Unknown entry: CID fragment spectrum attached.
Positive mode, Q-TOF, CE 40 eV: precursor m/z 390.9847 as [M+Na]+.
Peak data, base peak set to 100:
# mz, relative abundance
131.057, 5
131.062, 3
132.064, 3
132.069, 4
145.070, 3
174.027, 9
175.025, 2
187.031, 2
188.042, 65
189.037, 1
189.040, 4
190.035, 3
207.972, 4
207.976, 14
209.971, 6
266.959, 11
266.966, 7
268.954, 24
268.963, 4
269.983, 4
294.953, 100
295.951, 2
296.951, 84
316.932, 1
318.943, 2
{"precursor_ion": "C13H13BrN4NaO2S+", "formula": "C13H13BrN4O2S", "rdbe": "9", "smiles": "CNC(=O)NC(=O)CSc1nccn1-c1ccc(Br)cc1"}
